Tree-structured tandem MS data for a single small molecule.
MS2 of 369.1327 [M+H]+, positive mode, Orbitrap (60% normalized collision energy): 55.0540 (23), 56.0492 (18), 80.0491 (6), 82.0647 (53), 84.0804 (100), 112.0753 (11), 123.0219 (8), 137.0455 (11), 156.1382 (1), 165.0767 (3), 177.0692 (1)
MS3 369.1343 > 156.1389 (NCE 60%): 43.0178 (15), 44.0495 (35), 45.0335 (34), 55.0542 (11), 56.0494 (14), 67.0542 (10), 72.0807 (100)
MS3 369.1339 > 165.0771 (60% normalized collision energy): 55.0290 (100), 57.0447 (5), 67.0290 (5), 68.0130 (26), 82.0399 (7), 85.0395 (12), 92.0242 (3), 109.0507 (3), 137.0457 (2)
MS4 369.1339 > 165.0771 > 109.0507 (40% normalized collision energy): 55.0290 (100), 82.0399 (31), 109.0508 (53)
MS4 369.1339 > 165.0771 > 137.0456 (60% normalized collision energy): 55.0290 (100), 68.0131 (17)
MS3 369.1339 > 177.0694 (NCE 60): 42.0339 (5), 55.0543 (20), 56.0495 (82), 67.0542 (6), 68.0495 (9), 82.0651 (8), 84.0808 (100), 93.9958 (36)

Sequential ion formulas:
C14H21N6O4S+ -(C7H12N2O3S)-> C7H9N4O+ -(C3H4O)-> C4H5N4+
C14H21N6O4S+ -(C7H12N2O3S)-> C7H9N4O+ -(C2H4)-> C5H5N4O+
C14H21N6O4S+ -(C8H8N4O2)-> C6H13N2O2S+
1. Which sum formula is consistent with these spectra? C14H20N6O4S
2. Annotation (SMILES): CCOc1cnc(-c2noc(C3CCN(S(=O)(=O)NC)CC3)n2)cn1
